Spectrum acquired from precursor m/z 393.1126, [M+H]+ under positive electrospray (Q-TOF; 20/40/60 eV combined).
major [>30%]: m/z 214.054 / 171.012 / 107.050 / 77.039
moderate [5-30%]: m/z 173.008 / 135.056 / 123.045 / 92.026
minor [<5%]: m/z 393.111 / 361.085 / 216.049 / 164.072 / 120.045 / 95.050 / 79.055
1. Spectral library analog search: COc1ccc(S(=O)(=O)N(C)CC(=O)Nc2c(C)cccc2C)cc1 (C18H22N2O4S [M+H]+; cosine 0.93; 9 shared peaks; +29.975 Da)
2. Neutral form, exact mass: 392.1042
3. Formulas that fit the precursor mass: C18H20N2O6S (+2.8 ppm), C13H24ClF2N2O5P (-6.7 ppm), C26H17ClN2 (-6.9 ppm), C10H18F6N2O7 (+8.9 ppm), C12H17FN6O8 (-9.9 ppm); 177 CHNOPSFCl formulas within 10 ppm
4. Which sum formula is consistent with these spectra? C18H20N2O6S
5. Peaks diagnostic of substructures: 77.039 = phenyl
6. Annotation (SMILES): O(C)c1ccc(S(=O)(=O)N(C)CC(=O)Nc2ccc(C(=O)OC)cc2)cc1
